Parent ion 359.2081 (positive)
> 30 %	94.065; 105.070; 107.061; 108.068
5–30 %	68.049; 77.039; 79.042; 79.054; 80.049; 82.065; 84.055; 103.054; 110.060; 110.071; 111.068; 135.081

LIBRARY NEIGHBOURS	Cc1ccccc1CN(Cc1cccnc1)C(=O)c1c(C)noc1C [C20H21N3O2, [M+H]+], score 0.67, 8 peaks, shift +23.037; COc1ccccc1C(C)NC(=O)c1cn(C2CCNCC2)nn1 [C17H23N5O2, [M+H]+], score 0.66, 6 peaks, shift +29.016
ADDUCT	[M+H]+
NEUTRAL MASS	358.2005
FORMULA	C19H26N4O3
FRAGMENTS	108.068 C6H8N2+, 107.061 C6H7N2+, 105.070 C8H9+, 94.065 C6H8N+, 80.049 C5H6N+
RDBE	9
SMILES	COC1CN(C(=O)CCOc2cccc(C)c2C)CC1c1cn(C)nn1
INSTRUMENT	Bruker timsTOF Pro 2
COLLISION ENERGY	60 eV
CCS	190.0
